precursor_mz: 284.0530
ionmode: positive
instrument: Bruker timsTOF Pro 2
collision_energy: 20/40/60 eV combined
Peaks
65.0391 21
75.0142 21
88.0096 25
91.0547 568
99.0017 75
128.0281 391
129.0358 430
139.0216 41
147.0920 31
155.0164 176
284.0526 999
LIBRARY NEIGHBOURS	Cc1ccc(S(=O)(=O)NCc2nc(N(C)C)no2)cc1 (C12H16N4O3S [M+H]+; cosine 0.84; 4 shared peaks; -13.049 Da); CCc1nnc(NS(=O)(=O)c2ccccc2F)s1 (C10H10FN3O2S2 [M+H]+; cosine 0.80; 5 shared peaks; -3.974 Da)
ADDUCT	[M+H]+
CANDIDATE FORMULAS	C6H8F3N7OS (-2.1 ppm), C11H13N3O2S2 (+2.8 ppm), C6H14ClN7S2 (+5.9 ppm), C6H13F4N3OS2 (+7.4 ppm); 46 CHNOPSFCl formulas within 10 ppm
FORMULA	C11H13N3O2S2
GROUPS	sulfonamide; benzene ring
SMILES	Cc1ccc(S(=O)(=O)N(C)c2nnc(C)s2)cc1
